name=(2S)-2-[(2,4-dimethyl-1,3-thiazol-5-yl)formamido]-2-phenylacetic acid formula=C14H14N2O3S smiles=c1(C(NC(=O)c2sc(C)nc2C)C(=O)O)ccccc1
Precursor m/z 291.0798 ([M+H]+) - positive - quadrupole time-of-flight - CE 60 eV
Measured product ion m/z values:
5-30% | 112.022 [C5H6NS+]
30-100% | 70.995	73.011	77.039 [C6H5+]	79.054 [C6H7+]	106.065 [C7H8N+]	114.038 [C5H8NS+]	140.017 [C6H6NOS+]
